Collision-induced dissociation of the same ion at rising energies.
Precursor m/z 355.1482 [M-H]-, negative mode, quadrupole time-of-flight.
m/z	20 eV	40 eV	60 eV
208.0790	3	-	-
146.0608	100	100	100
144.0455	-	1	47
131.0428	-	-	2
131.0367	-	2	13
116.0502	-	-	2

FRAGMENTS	146.0608 C9H8NO-; 144.0455 C9H6NO-; 131.0367 C8H5NO-
FORMULA	C20H24N2O2S
SMILES	O=C(NC1CCCc2[nH]c(=O)ccc21)C1(c2cccs2)CCCCC1
